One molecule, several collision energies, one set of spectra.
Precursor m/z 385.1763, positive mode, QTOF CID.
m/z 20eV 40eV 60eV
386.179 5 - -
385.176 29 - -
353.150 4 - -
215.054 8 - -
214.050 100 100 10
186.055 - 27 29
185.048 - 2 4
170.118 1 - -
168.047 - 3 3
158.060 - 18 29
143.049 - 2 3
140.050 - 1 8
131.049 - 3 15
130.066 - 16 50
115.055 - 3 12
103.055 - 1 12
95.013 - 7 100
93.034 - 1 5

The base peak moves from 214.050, C12H8NO3+, at the lowest energy to 95.013, C5H3O2+, at the highest.
Q: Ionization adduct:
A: [M+H]+
Q: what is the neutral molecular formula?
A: C21H24N2O5
Q: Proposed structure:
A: COC(=O)C1CCN(C(=O)c2cccc(NC(=O)c3ccco3)c2)C1C(C)C
